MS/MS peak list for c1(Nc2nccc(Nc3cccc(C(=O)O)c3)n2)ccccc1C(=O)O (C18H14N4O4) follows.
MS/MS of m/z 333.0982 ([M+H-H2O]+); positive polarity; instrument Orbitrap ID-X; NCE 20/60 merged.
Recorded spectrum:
30-100%: [172.0395	287.0929 [C17H11N4O+]	333.0982 [C18H13N4O3+]]
5-30%: [65.0385	121.0284 [C7H5O2+]	259.0978 [C16H11N4+]]
0-5%: [128.0495	145.0397	149.0347	163.0503	315.0879 [C18H11N4O2+]]
